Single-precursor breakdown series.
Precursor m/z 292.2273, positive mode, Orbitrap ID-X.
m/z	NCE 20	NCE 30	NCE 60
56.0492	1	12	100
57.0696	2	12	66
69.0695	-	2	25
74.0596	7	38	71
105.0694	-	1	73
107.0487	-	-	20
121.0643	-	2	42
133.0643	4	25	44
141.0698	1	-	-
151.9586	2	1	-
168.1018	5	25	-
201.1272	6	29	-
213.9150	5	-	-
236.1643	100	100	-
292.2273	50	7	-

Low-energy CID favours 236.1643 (C14H22NO2+), whereas high-energy CID favours 56.0492 (C3H6N+).
{"adduct": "[M+H]+", "fragments": "236.1643 C14H22NO2+; 201.1272 C14H17O+; 168.1018 C9H14NO2+; 133.0643 C9H9O+; 121.0643 C8H9O+; 107.0487 C7H7O+; 105.0694 C8H9+; 74.0596 C3H8NO+", "formula": "C18H29NO2", "smiles": "CC(C)(C)NCC(O)COc1ccccc1C1CCCC1", "name": "penbutolol"}
